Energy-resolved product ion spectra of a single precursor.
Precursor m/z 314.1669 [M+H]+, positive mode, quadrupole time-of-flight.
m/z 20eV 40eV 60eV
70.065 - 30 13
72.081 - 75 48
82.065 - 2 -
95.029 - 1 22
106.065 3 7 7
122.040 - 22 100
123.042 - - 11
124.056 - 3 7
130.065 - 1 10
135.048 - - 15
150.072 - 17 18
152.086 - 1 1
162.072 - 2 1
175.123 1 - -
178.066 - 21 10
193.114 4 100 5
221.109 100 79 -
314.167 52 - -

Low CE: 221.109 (C12H14FN2O+) most intense. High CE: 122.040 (C7H5FN+) most intense.
fragments	221.109 C12H14FN2O+; 193.114 C11H14FN2+; 178.066 C10H9FNO+; 150.072 C9H9FN+; 135.048 C8H6FN+; 130.065 C9H8N+; 122.040 C7H5FN+; 95.029 C6H4F+
formula	C18H20FN3O
smiles	CN(CCc1ccccn1)C1CCN(c2ccccc2F)C1=O
